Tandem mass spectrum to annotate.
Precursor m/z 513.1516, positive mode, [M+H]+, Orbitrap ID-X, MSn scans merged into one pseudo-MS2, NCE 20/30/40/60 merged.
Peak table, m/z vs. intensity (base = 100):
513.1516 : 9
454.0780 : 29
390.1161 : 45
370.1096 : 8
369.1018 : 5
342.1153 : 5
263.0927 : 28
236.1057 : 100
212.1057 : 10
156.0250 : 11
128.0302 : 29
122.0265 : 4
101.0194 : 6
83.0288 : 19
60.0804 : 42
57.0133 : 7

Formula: C24H22F2N6O3S
Smiles: c1(C(=O)c2c[nH]c3ncc(-c4cnc(C5CC5)nc4)cc23)c(F)ccc(NS(=O)(=O)N(C)CC)c1F
